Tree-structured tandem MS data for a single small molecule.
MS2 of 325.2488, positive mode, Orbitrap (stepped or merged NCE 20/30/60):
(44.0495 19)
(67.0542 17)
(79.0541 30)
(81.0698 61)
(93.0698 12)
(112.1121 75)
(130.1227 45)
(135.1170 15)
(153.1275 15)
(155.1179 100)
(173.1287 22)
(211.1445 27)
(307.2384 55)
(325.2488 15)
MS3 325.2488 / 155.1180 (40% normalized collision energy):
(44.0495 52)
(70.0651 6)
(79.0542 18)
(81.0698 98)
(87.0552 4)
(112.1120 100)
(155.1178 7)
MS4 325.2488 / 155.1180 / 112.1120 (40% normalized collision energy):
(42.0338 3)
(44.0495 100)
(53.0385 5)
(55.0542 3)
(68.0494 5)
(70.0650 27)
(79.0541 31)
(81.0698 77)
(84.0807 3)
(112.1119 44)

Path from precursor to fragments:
C18H33N2O3+, minus C10H18O2 gives C8H15N2O+, minus CHNO gives C7H14N+
{"adduct": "[M+H]+", "formula": "C18H32N2O3", "smiles": "CN(CC1(O)CCCC1)C(=O)NC1CCOC2(CCCCC2)C1"}
